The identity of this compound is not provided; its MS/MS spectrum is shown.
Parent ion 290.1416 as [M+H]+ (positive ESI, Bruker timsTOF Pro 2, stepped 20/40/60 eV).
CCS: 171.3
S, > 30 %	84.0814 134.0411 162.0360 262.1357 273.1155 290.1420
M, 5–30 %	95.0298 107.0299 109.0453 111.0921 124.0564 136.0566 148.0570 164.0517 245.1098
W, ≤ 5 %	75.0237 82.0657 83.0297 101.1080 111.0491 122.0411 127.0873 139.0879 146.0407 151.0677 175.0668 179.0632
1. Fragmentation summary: 273.1155 C14H14FN4O+; 95.0298 C6H4F+; 84.0814 C5H10N+
2. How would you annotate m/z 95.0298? C6H4F+
3. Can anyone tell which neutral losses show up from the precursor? H3N (ammonia) to 273.1155
4. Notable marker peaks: 109.0453 = fluorobenzyl
5. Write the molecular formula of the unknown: C14H16FN5O
6. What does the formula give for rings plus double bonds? 9
7. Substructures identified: amide; primary amine; benzene ring; pyrrolidine; aryl fluoride
8. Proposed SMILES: NCC1CCCN1C(=O)c1cn(-c2ccc(F)cc2)nn1
9. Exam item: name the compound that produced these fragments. 1-{1-[1-(4-fluorophenyl)-1H-1,2,3-triazole-4-carbonyl]pyrrolidin-2-yl}methanamine
